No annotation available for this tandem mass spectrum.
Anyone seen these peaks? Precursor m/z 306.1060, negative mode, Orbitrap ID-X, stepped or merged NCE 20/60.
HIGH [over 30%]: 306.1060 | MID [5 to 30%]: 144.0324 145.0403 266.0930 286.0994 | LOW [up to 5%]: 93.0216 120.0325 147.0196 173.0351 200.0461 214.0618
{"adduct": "[M-H]-", "neutral_mass": "307.1132", "precursor_ion": "C15H14F2N3O2-", "fragments": "286.0994 C15H13FN3O2-; 266.0930 C15H12N3O2-; 173.0351 C9H5N2O2-; 145.0403 C8H5N2O-; 144.0324 C8H4N2O-", "formula": "C15H15F2N3O2", "rdbe": "9", "groups": "amide, benzene ring, piperidine, pyrimidine", "smiles": "C1CN(C(=O)c2ccc3c(=O)[nH]cnc3c2)CCC1C(F)F"}
